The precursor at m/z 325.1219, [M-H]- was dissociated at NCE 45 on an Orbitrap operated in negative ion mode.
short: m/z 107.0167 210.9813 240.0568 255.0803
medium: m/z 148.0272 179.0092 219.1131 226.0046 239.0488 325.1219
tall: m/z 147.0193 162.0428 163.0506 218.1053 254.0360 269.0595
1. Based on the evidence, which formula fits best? C15H22N2O4S
2. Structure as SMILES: CC(C)S(=O)(=O)Nc1ccc2c(c1)OCC(C)(C)C(=O)N2C
